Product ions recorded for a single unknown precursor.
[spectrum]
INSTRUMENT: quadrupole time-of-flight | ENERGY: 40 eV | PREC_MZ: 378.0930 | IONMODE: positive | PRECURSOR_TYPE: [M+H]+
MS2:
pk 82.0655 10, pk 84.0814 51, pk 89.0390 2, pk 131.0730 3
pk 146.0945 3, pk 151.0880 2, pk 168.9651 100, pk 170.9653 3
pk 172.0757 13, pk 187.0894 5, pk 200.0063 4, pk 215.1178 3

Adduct [M+H]+ -> M = 378.0930 - 1.0073 = 377.0857 Da
Elemental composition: C16H20BrN5O, +1.6 ppm, RDBE 9.
Formulas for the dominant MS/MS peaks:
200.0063 C8H11BrN+, loss of C8H10N4O
168.9651 C7H6Br+, loss of C9H15N5O
84.0814 C5H10N+, loss of C11H11BrN4O; tetrahydropyridinium (piperidine type)
82.0655 C5H8N+, loss of C11H13BrN4O
Pretty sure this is CN(Cc1ccccc1Br)C(=O)c1cn(C2CCNCC2)nn1 - formula checks out as C16H20BrN5O.
